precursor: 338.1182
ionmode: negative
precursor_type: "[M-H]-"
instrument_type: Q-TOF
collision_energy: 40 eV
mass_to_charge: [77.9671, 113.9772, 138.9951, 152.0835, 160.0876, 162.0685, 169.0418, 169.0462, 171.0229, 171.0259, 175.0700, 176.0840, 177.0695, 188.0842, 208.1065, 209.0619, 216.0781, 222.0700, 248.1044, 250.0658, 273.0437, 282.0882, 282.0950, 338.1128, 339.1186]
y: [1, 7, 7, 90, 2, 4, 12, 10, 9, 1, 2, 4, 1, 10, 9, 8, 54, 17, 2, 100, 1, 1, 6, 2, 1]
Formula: C15H21N3O4S
Annotation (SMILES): C(C)C(=O)N1CCCCC1C(=O)Nc1nc(CC(=O)OC)cs1
What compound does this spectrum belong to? methyl 2-[2-(1-propanoylpiperidine-2-amido)-1,3-thiazol-4-yl]acetate
